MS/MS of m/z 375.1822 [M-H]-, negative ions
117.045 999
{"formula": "C22H24N4O2", "smiles": "CCN(C(=O)CCn1cnc2ccccc21)C1CCN(c2ccccc2)C1=O", "instrument": "Bruker timsTOF Pro 2", "collision_energy": "20/40/60 eV combined", "ccs": "190.6"}
